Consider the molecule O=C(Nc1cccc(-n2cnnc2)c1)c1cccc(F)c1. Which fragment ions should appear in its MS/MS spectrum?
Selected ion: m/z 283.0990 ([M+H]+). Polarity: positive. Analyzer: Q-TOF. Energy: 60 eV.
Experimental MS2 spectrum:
74.015:52 75.023:120 79.041:33 90.034:28 91.041:49 95.029:999 106.053:33 123.024:503 133.064:226 160.075:41 185.064:30
CCS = 172.5
